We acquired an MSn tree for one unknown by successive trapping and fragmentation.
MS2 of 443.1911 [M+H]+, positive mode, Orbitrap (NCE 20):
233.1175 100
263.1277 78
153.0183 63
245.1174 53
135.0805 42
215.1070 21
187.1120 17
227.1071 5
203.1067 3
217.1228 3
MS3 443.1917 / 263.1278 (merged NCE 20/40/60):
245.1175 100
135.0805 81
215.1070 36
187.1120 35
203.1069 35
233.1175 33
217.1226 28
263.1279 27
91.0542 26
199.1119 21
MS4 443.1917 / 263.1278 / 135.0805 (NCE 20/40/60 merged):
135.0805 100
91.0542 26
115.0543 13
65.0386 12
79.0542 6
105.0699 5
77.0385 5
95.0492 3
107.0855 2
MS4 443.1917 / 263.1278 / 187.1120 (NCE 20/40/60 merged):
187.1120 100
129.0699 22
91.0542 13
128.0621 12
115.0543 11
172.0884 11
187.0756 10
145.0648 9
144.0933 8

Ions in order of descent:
C21H31O10+, minus C6H12O6 gives C15H19O4+, minus C6H8O3 gives C9H11O+
C21H31O10+, minus C6H12O6 gives C15H19O4+, minus C2H4O3 gives C13H15O+
1. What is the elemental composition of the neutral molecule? C21H30O10
2. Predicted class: Sesquiterpenoids
3. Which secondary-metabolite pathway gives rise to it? Terpenoids / Apocarotenoids
4. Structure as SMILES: CC(C=CC1(O)C(C)=CC(=O)CC1(C)COC1OC(CO)C(O)C(O)C1O)=CC(=O)O
